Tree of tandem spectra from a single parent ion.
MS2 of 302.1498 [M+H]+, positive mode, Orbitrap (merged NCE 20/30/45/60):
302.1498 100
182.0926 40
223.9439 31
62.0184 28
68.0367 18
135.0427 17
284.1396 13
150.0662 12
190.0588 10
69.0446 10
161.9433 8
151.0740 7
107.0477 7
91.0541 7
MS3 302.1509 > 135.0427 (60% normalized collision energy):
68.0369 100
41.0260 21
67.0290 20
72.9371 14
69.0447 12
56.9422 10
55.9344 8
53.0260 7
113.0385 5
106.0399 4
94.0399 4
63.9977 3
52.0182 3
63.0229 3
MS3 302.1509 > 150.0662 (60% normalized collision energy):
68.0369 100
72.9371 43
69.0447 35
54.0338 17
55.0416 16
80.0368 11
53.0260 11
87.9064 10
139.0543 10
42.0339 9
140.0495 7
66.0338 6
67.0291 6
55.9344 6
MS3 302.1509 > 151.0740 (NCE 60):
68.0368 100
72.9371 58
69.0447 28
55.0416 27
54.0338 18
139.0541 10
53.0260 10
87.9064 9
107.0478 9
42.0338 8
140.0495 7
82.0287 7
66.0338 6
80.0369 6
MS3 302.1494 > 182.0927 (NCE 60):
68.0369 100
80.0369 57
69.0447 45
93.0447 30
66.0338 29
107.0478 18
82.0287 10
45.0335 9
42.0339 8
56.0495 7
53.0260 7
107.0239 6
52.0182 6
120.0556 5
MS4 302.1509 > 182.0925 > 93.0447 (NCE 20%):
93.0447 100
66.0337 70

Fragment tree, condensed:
C16H20N3O3+ -(C10H15O2)-> C6H5N3O+
C16H20N3O3+ -(C9H12O2)-> C7H8N3O+
C16H20N3O3+ -(C9H11O2)-> C7H9N3O+
C16H20N3O3+ -(C8H8O)-> C8H12N3O2+ -(C3H7NO2)-> C5H5N2+
1. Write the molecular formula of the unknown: C16H19N3O3
2. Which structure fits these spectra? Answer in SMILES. c1cccc(C2(O)CN(c3cc(OC)nc(COC)n3)C2)c1
